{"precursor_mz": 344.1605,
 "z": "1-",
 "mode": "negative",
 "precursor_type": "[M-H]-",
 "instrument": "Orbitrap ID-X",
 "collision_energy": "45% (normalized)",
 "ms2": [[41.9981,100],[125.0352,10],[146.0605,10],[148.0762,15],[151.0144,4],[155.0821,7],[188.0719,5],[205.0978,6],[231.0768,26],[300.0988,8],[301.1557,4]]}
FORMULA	C18H23N3O4
SMILES	CCC1(CC)NC(=O)N(CC(=O)N2CCc3ccc(O)cc3C2)C1=O
